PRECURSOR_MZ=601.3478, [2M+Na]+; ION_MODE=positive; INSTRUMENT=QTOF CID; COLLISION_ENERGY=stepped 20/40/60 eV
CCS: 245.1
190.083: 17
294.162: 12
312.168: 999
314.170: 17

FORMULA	C16H23N3O2
FRAGMENTS	312.168 C16H23N3NaO2+
